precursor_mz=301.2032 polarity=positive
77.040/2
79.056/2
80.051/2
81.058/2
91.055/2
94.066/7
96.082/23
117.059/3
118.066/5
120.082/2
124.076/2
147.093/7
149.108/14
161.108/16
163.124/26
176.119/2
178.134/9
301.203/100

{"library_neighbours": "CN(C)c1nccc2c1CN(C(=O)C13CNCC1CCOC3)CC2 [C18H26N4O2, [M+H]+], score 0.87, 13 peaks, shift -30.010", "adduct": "[M+H]+", "neutral_mass": "300.1950", "formula": "C17H24N4O", "name": "rac-7-[(1R,5R)-3-azabicyclo[3.2.0]heptane-1-carbonyl]-N,N-dimethyl-5,6,7,8-tetrahydro-2,7-naphthyridin-1-amine", "smiles": "CN(C)c1nccc2c1CN(C(=O)C13CCC1CNC3)CC2", "instrument": "Bruker timsTOF Pro 2", "collision_energy": "stepped 20/40/60 eV", "ccs": "174.3"}
